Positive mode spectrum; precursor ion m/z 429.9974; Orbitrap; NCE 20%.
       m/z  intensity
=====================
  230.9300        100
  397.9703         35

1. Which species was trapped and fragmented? [M+H]+
2. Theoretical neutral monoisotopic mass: 428.9896
3. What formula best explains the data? C16H16INO3S
4. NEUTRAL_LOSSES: CH4O (methanol) to 397.9703
5. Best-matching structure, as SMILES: CC(C)c1cc(C(=O)OC)c(NC(=O)c2ccccc2I)s1
6. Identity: methyl 2-[(2-iodobenzoyl)amino]-5-isopropyl-3-thiophenecarboxylate
